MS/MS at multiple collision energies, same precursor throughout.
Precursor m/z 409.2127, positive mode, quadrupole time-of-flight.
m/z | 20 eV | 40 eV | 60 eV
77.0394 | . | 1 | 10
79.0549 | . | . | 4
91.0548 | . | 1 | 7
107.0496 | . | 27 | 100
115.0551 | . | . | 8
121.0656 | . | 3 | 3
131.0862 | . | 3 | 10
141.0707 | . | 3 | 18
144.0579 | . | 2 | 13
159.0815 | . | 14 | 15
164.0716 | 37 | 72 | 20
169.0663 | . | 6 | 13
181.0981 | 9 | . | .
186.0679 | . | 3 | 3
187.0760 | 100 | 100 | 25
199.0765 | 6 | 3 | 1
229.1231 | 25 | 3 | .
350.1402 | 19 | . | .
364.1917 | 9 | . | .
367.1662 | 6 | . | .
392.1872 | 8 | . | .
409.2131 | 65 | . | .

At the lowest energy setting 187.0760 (C12H11O2+) is the base peak; at the highest, 107.0496 (C7H7O+) is.
- Ionized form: [M+H]+
- Molecular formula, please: C24H28N2O4
- Resolved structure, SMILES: CC(C)c1ccc2c(c1)C1(CCO2)CC1C(=O)NCc1cccc(OCC(N)=O)c1
